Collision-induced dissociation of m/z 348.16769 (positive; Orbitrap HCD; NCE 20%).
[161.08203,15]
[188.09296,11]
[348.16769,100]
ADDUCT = [M+H]+
CANDIDATE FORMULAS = C13H22FN5O5 (-0.2 ppm), C17H17N9 (-0.8 ppm), C14H29ClF2NO2P (+3.4 ppm), C12H26FNO9 (+3.6 ppm), C14H23F2N5OS (+3.7 ppm); 23 CHNOPSFCl formulas within 5 ppm
FORMULA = C17H17N9
FRAGMENTS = 188.09296 C9H10N5+; 161.08203 C8H9N4+
RDBE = 14
GROUPS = piperazine; pyrazole; pyrimidine
SMILES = c1cnn(-c2cc(N3CCN(c4nccn5nccc45)CC3)ncn2)c1
